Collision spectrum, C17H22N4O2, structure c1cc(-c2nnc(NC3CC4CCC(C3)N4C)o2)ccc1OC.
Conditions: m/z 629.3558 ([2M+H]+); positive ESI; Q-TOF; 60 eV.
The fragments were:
mz[67.0546]=28 mz[93.0692]=177 mz[96.0802]=21 mz[98.0981]=24 mz[124.1136]=999 mz[135.0440]=24 mz[149.0734]=58 mz[167.1189]=28 mz[192.0791]=64 mz[284.1378]=34 mz[315.1816]=509
Ion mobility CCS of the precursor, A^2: 272.3
